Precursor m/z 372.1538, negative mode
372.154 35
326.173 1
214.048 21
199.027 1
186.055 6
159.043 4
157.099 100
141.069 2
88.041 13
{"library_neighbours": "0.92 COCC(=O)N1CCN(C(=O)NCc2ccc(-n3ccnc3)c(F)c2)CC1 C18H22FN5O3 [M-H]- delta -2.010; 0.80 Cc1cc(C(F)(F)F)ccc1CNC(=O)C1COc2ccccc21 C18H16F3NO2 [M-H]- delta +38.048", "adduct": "[M-H]-", "formula": "C17H22F3N3O3", "precursor_ion": "C17H21F3N3O3-", "fragments": "214.048 C10H7F3NO-; 157.099 C7H13N2O2-; 88.041 C3H6NO2-", "smiles": "COCC(=O)N1CCN(C(=O)NCc2ccc(C(F)(F)F)cc2C)CC1", "instrument": "Bruker timsTOF Pro 2", "collision_energy": "stepped 20/40/60 eV", "ccs": "191.4"}
